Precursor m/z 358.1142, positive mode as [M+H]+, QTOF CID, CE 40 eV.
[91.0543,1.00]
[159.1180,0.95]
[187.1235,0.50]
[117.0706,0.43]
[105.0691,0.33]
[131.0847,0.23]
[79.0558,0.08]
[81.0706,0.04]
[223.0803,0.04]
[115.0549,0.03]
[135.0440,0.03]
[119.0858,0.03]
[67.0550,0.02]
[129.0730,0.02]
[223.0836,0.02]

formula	C16H23NO4S2
diagnostic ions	91.0543 = benzyl/tropylium
smiles	O=S1(=O)CCC(NS(=O)(=O)c2ccc(C3CCCCC3)cc2)C1
